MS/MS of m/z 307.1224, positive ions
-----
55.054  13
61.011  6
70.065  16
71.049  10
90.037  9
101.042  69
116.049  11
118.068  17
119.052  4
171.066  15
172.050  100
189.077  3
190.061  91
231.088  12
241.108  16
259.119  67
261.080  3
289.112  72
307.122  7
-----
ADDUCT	[M+H]+
NEUTRAL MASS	306.1150
FORMULA	C14H18N4O2S
PRECURSOR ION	C14H19N4O2S+
RDBE	8
SMILES	CSCCC(CO)NC(=O)c1cc(-c2ccccn2)n[nH]1
INSTRUMENT	Orbitrap ID-X
COLLISION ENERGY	30% (normalized)
